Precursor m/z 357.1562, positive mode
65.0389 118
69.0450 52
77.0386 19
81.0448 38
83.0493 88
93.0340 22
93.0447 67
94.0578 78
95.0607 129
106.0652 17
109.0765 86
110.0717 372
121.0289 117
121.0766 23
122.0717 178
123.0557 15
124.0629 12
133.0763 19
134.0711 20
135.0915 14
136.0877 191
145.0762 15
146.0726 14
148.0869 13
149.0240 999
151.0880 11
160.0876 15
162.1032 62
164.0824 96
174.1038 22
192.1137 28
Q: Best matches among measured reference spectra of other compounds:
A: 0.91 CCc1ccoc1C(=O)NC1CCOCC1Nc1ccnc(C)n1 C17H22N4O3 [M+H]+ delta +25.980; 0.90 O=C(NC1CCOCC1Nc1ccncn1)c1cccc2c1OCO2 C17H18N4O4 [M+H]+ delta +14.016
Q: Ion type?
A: [M+H]+
Q: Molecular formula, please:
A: C18H20N4O4
Q: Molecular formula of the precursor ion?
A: C18H21N4O4+
Q: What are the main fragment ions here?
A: 164.0824 C8H10N3O+, 149.0240 C8H5O3+, 136.0877 C7H10N3+, 122.0717 C6H8N3+, 121.0289 C7H5O2+, 110.0717 C5H8N3+, 95.0607 C5H7N2+, 65.0389 C5H5+
Q: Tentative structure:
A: Cc1nccc(NC2COCCC2NC(=O)c2cccc3c2OCO3)n1
Q: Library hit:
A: N-[(3S,4S)-3-[(2-methylpyrimidin-4-yl)amino]oxan-4-yl]-1,3-dioxaindane-4-carboxamide
Q: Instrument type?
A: Bruker timsTOF Pro 2
Q: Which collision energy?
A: 60 eV
Q: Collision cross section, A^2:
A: 188.4
